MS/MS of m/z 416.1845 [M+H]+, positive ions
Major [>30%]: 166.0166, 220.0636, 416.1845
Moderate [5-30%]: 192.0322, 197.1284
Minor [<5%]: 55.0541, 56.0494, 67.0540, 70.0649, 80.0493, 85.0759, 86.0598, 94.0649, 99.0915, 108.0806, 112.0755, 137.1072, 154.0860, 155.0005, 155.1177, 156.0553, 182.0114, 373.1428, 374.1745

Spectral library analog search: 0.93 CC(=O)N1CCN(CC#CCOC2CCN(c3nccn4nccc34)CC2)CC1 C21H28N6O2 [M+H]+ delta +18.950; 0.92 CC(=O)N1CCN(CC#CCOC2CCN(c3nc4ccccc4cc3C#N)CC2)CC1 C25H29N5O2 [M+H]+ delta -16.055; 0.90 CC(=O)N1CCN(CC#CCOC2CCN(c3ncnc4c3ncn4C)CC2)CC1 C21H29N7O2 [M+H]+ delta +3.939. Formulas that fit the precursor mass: C27H26FNS (+0.5 ppm), C21H26ClN5O2 (-0.7 ppm), C20H30ClNO6 (+2.5 ppm), C17H27FN5O4P (-3.0 ppm); 56 CHNOPSFCl formulas within 5 ppm. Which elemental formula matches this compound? C21H26ClN5O2. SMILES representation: CC(=O)N1CCN(CC#CCOC2CCN(c3ncc(C#N)cc3Cl)CC2)CC1. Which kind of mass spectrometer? Orbitrap ID-X. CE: stepped or merged NCE 20/30/60.
